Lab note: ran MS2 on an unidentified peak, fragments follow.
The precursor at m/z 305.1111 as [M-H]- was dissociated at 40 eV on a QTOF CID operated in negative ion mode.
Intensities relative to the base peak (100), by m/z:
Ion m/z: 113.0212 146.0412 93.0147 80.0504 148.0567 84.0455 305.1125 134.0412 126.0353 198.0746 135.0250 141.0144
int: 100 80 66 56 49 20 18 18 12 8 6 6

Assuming [M-H]-, what neutral mass results? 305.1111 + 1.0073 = 306.1184 Da.
formula_candidates=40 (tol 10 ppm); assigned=C16H16F2N2O2; error=+1.3 ppm; rdbe=9
Going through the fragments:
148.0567 C9H7FN-, loss of C7H8FNO2
146.0412 C9H5FN-, loss of C7H10FNO2
134.0412 C8H5FN-, loss of C8H10FNO2
113.0212 C6H3F2-, loss of C10H12N2O2
93.0147 C6H2F-, loss of C10H13FN2O2
84.0455 C4H6NO-, loss of C12H9F2NO
80.0504 C5H6N-, loss of C11H9F2NO2
Compound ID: 2-(2,4-difluorophenyl)-4-(2-methyl-1H-pyrrole-3-carbonyl)morpholine; molecular formula C16H16F2N2O2; SMILES Cc1[nH]ccc1C(=O)N1CCOC(c2ccc(F)cc2F)C1
